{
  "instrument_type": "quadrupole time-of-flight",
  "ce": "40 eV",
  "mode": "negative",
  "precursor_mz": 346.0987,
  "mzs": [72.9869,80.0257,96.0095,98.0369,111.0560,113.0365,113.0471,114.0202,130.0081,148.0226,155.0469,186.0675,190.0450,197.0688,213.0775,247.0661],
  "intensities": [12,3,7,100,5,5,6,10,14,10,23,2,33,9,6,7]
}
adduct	[M-H]-
precursor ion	C15H16N5O3S-
formula	C15H17N5O3S
rdbe	10
groups	amide, benzene ring
smiles	n1nc(Cc2ccccc2)sc1NC(=O)CNC(=O)CNC(C)=O
